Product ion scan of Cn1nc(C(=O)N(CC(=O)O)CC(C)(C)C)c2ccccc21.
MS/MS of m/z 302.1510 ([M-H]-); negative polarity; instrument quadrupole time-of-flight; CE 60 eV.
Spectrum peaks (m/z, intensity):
- Intense (over 30%): 102.0351 143.0606 116.0501 142.0411 131.0615
- Faint (up to 5%): 149.0347 261.0666
Collision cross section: 187.1
